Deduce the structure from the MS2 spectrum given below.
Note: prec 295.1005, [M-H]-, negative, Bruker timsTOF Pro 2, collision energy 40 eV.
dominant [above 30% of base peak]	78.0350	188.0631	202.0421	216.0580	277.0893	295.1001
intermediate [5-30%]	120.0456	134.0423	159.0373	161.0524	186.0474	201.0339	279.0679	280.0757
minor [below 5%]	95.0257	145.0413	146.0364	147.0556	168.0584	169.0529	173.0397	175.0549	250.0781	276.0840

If [M-H]- is correct, the neutral compound is 295.1005 + 1.0073 = 296.1078 Da.
formula_candidates=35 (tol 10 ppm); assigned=C16H13FN4O; error=+1.5 ppm; rdbe=12
The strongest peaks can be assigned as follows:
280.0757 C15H9FN4O-, loss of a methyl radical (CH3)
279.0679 C15H8FN4O-, loss of CH4
277.0893 C16H10FN4-, loss of water (H2O)
216.0580 C11H7FN3O-, loss of C5H5N
202.0421 C10H5FN3O-, loss of C6H7N
188.0631 C10H7FN3-, loss of C6H5NO
186.0474 C10H5FN3-, loss of C6H7NO
161.0524 C9H6FN2-, loss of C7H6N2O
78.0350 C5H4N-, loss of C11H8FN3O
In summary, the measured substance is Cn1cnc(-c2ccc(F)cc2)c1NC(=O)c1cccnc1, of composition C16H13FN4O.
